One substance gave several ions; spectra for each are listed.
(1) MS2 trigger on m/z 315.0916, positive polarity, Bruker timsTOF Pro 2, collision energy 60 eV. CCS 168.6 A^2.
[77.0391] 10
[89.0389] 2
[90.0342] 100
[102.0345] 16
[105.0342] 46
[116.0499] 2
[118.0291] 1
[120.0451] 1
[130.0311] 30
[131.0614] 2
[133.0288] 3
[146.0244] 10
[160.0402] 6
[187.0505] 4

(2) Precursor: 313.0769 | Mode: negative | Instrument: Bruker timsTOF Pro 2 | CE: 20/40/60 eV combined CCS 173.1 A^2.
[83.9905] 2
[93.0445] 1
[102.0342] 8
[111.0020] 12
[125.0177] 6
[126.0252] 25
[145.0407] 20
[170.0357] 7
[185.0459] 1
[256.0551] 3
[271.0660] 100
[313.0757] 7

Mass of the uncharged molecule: 314.0843 from 315.0916 as [M+H]+; 314.0842 from 313.0769 as [M-H]-.
Molecular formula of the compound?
C15H14N4O2S
Fragment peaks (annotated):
from the [M-H]- precursor, 271.0660 C13H11N4OS-, 145.0407 C8H5N2O-, 126.0252 C5H6N2S-, 111.0020 C4H3N2S-, 102.0342 C7H4N-
SMILES:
CCc1cnc(NC(=O)c2ccccc2-c2nnc(C)o2)s1
